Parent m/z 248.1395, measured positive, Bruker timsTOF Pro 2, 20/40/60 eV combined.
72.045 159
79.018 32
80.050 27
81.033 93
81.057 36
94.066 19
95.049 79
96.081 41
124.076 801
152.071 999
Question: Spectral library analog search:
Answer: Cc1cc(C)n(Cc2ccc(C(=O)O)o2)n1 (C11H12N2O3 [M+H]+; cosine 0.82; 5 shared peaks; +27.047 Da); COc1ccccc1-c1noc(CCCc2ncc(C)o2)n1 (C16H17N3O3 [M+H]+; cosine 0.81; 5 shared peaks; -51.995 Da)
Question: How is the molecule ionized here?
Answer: [M+H]+
Question: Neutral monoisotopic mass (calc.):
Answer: 247.1321
Question: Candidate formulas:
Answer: C13H17N3O2 (+0.6 ppm), C8H17F4N3O (+5.9 ppm), C11H22NO3P (-6.1 ppm); 6 CHNOPSFCl formulas within 10 ppm
Question: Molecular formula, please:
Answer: C13H17N3O2
Question: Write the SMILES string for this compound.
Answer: Cc1cc(C)n(Cc2ccc(C(=O)N(C)C)o2)n1
